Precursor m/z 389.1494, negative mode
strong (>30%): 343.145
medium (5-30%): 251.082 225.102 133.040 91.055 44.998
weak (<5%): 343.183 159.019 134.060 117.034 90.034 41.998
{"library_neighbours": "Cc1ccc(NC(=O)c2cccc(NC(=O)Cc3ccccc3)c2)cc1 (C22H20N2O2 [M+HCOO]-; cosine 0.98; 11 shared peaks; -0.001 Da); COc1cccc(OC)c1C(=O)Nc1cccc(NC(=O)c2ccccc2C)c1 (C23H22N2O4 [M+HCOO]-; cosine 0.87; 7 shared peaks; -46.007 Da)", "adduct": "[M+HCOO]-", "formula": "C22H20N2O2", "fragments": "343.145 C22H19N2O2-; 251.082 C15H11N2O2-; 225.102 C14H13N2O-; 159.019 C8H3N2O2-; 133.040 C7H5N2O-; 117.034 C8H5O-; 91.055 C7H7-; 41.998 CNO-", "neutral_losses": "CH2O2 (formic acid from the adduct) to 343.145", "smiles": "Cc1ccccc1C(=O)Nc1cccc(NC(=O)Cc2ccccc2)c1", "instrument": "Orbitrap ID-X", "collision_energy": "stepped or merged NCE 15/20/60"}
